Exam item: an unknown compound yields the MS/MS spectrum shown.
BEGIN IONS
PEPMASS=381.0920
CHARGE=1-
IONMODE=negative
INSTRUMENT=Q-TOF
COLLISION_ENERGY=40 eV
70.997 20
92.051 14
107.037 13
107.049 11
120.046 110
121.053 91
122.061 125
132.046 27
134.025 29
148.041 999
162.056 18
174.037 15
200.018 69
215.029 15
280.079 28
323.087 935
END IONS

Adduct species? [M-H]-. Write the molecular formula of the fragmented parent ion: C20H17N2O4S-. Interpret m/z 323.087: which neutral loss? C2H2O2. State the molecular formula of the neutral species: C20H18N2O4S. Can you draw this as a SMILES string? Cc1cc(OCC(=O)O)ccc1NC(=O)Cc1csc(-c2ccccc2)n1.
